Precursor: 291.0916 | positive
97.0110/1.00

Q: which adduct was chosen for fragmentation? [M+H]+
Formulas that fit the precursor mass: C13H14N4O2S (+2.0 ppm), C9H19FO7S (+2.7 ppm), C10H13ClF2N6 (-5.2 ppm), C10H12F2N4O4 (+5.7 ppm), C9H20ClFN2O3S (-8.3 ppm); 48 CHNOPSFCl formulas within 10 ppm
From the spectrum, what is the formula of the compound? C13H14N4O2S
Main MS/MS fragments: 97.0110 C5H5S+
SMILES: CN(Cc1ccsc1)c1c(C#N)c(=O)n(C)c(=O)n1C
MS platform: Bruker timsTOF Pro 2
Energy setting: 60 eV
CCS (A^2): 161.6
